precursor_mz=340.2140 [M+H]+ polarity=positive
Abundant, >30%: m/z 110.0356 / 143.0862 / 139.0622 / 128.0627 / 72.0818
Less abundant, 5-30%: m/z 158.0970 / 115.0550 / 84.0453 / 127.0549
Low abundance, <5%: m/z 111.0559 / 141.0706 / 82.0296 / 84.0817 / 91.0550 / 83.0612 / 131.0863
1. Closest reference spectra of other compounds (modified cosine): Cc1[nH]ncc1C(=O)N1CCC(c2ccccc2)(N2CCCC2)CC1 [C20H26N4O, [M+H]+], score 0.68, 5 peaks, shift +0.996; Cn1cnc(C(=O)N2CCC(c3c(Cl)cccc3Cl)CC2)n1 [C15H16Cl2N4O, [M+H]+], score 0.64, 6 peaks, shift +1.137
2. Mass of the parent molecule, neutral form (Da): 339.2059
3. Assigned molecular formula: C19H25N5O
4. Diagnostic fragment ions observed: 84.0817 = tetrahydropyridinium (piperidine type)
5. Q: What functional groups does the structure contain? amide; tertiary amine; benzene ring; piperidine; pyrrolidine
6. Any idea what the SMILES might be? Cn1cc(C(=O)N2CCC(c3ccccc3)(N3CCCC3)CC2)nn1
7. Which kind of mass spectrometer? Bruker timsTOF Pro 2
8. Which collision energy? 40 eV
9. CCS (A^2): 177.0
